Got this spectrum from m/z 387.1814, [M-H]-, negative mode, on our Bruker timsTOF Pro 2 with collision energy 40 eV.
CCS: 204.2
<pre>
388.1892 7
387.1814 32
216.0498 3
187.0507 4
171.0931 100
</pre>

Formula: C23H24N4O2
Fragments: 187.0507 C10H7N2O2-; 171.0931 C11H11N2-
Rdbe: 14
Groups: amide, benzene ring, pyrrolidine, pyrazole
Smiles: c1cc(C(=O)Nc2ccccc2C(=O)N2CCCC2)ccc1-n1nc(C)cc1C
